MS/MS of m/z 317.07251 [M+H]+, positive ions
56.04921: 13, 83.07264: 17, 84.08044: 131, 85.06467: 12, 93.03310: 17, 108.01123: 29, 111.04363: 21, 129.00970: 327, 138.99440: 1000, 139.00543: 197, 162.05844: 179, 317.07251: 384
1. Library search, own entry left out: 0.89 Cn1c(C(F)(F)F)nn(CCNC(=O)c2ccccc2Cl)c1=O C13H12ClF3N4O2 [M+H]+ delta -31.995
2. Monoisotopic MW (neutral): 316.0648
3. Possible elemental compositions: C13H17ClN2O3S (+1.2 ppm), C11H16N4O3S2 (-3.6 ppm), C9H15F3N4OS2 (+4.1 ppm); 43 CHNOPSFCl formulas within 5 ppm
4. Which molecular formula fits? C13H17ClN2O3S
5. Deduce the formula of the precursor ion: C13H18ClN2O3S+
6. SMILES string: CS(=O)(=O)N1CCCC(NC(=O)c2cccc(Cl)c2)C1
7. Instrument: Orbitrap ID-X
8. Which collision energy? stepped or merged NCE 20/30/60
